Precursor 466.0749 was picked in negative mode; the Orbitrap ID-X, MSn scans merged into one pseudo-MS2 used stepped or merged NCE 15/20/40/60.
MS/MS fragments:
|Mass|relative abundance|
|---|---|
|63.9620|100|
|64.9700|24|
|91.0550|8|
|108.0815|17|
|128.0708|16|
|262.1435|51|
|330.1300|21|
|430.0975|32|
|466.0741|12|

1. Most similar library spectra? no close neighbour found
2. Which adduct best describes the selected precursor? [M+Cl]-
3. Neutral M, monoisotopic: 431.1070
4. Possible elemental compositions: C20H19FN3O5P (+2.0 ppm), C21H22ClN3O3S (-3.6 ppm), C12H24ClFN7O3PS (-3.8 ppm); 119 CHNOPSFCl formulas within 5 ppm
5. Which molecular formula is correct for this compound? C21H22ClN3O3S
6. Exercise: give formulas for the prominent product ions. 430.0975 C21H21ClN3O3S-; 64.9700 HO2S-; 63.9620 O2S-
7. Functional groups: amide; aniline nitrogen; sulfonamide; benzene ring; indole; aryl chloride
8. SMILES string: O=C(NCCc1c[nH]c2ccccc12)c1ccc(Cl)c(N2CCCCS2(=O)=O)c1
